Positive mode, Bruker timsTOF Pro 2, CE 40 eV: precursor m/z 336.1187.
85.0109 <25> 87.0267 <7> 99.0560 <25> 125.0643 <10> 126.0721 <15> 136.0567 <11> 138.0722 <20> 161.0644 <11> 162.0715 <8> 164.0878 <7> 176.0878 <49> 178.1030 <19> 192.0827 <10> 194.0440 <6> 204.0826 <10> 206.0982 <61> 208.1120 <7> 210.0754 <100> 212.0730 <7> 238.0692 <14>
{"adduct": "[M+H]+", "neutral_mass": "335.1104", "candidate_formulas": "C15H23ClFNO2S (-2.3 ppm), C16H18FN3O2S (+3.1 ppm), C16H15F2N3O3 (+9.8 ppm), C14H18N5O3P (-9.9 ppm); 69 CHNOPSFCl formulas within 10 ppm", "formula": "C16H18FN3O2S", "precursor_ion": "C16H19FN3O2S+", "fragments": "210.0754 C11H13FNS+; 206.0982 C12H13FNO+; 178.1030 C11H13FN+; 176.0878 C11H11FN+; 138.0722 C8H9FN+; 126.0721 C7H9FN+; 99.0560 C4H7N2O+; 85.0109 C4H5S+", "smiles": "Cc1nc(CSC2CCCN(c3ccc(F)cc3C)C2=O)no1", "name": "1-(4-fluoro-2-methylphenyl)-3-{[(5-methyl-1,2,4-oxadiazol-3-yl)methyl]sulfanyl}piperidin-2-one"}
